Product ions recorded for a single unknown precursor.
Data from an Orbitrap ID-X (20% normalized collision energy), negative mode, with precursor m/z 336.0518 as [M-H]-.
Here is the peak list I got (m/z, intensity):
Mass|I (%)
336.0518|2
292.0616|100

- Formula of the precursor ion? C13H13F3NO4S-
- Identify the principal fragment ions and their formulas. 292.0616 C12H13F3NO2S-
- Annotation, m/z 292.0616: C12H13F3NO2S-
- Formula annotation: C13H14F3NO4S
- Tentative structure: O=C(O)CC1CCCN1S(=O)(=O)c1cccc(C(F)(F)F)c1
